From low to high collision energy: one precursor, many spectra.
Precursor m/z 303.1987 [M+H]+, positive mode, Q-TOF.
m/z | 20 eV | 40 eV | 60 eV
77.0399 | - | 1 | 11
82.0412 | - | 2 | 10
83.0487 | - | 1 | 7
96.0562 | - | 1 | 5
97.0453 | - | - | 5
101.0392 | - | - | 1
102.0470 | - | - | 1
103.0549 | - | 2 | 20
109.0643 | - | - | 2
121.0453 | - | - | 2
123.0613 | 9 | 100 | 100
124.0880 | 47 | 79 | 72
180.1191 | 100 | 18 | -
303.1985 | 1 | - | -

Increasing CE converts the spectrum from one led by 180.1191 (C11H15FN+) to one led by 123.0613 (C8H8F+).
Molecular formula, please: C17H23FN4. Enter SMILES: c1(F)ccc(C)cc1CNC(C)(C)c1nnc2n1CCCC2.
